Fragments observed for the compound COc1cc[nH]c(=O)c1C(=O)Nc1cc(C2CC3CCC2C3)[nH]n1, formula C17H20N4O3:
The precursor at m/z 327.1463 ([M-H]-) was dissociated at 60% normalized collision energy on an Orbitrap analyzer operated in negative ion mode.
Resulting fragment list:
41.9981 <3> <CNO->, 81.0215 <9>, 94.0294 <6> <C5H4NO->, 109.0164 <33>, 119.0245 <3> <C6H3N2O->, 121.0275 <2> <C5H3N3O->, 122.0355 <3> <C5H4N3O->, 124.0399 <12> <C6H6NO2->, 136.0034 <3> <C6H2NO3->, 176.1187 <12> <C10H14N3->, 189.0415 <2> <C8H5N4O2->, 200.0333 <10> <C9H4N4O2->, 201.0411 <8> <C9H5N4O2->, 202.0979 <55> <C11H12N3O->, 214.0490 <8> <C10H6N4O2->, 227.0568 <26> <C11H7N4O2->, 240.0768 <5>, 252.1131 <2>, 268.1083 <7> <C15H14N3O2->, 295.1195 <100> <C16H15N4O2->
